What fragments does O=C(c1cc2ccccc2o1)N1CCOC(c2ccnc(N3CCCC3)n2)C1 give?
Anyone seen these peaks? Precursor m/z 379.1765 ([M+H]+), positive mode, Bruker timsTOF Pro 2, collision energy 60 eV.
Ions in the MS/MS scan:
[89.040 = 29.5 C7H5+; 108.057 = 5.4 C5H6N3+; 122.072 = 2.2 C6H8N3+; 144.045 = 14.3 C9H6NO+; 145.029 = 100.0 C9H5O2+; 150.067 = 20.7 C7H8N3O+; 188.072 = 6.6 C11H10NO2+; 190.098 = 7.6 C10H12N3O+; 192.114 = 9.4 C10H14N3O+]
